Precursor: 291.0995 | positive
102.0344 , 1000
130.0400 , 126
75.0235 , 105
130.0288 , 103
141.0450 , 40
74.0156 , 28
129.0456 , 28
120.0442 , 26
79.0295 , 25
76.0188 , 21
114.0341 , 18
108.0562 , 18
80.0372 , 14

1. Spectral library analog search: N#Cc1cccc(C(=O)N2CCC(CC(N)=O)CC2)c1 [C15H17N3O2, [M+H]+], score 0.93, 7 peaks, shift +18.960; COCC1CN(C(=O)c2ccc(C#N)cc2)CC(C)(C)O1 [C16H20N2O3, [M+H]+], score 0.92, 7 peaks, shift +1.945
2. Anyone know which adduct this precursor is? [M+H]+
3. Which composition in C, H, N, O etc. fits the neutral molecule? C15H10N6O
4. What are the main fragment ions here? 130.0400 C7H4N3+; 130.0288 C8H4NO+; 102.0344 C7H4N+; 75.0235 C6H3+
5. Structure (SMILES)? n1cccnc1-n1cc(NC(=O)c2ccc(C#N)cc2)cn1
6. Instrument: Bruker timsTOF Pro 2
7. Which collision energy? 60 eV
8. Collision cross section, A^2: 171.6
